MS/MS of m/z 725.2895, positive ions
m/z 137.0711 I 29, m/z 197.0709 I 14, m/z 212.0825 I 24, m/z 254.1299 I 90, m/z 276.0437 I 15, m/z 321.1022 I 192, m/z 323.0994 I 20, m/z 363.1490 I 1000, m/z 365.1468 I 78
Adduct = [2M+H]+
Neutral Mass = 362.1413
Formula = C17H22N4O3S
Fragments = 254.1299 C15H16N3O+
Groups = amide, sulfonamide, benzene ring, pyrazole
Smiles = CCNS(=O)(=O)c1ccc2c(c1)N(C(=O)c1cnn(C(C)C)c1)CC2
Name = N-ethyl-1-[1-(propan-2-yl)-1H-pyrazole-4-carbonyl]-2,3-dihydro-1H-indole-6-sulfonamide
Instrument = Bruker timsTOF Pro 2
Collision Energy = 40 eV
Ccs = 263.3
